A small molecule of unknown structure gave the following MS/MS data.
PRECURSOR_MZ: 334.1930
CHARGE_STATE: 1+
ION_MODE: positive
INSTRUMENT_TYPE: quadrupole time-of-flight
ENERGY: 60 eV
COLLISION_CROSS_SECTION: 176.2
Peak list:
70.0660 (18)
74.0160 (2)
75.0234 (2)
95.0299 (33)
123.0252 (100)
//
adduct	[M+H]+
neutral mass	333.1853
fragments	123.0252 C7H4FO+; 95.0299 C6H4F+; 70.0660 C4H8N+
formula	C18H24FN3O2
groups	amide; secondary amine; benzene ring; piperidine; pyrrolidine; aryl fluoride
smiles	O=C(NCC1CCCN(C(=O)c2ccc(F)cc2)C1)C1CCCN1
name	N-{[1-(4-fluorobenzoyl)piperidin-3-yl]methyl}pyrrolidine-2-carboxamide
